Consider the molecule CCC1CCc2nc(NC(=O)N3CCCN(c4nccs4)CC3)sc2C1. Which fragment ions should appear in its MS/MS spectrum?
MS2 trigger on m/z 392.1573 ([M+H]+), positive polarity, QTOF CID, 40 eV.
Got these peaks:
> 30 %: [209.0748 [C10H13N2OS+] / 184.0909 [C8H14N3S+]]
5–30 %: [141.0487 [C6H9N2S+] / 211.0718 / 127.0330 [C5H7N2S+]]
≤ 5 %: [186.0873]
CCS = 190.8
